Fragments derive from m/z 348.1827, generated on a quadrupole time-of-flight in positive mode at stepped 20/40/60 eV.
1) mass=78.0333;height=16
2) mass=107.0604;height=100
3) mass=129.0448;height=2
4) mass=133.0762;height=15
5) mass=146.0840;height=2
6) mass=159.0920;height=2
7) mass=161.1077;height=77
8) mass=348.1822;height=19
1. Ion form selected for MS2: [M+H]+
2. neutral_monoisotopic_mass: 347.1746
3. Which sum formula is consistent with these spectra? C20H21N5O
4. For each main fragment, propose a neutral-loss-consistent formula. 161.1077 C10H13N2+, 133.0762 C8H9N2+, 107.0604 C6H7N2+, 78.0333 C5H4N+
5. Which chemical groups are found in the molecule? amide; benzene ring; pyridine; piperidine
6. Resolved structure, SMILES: CN(C(=O)c1cnc2ccccc2n1)C1CCN(c2ccccn2)CC1
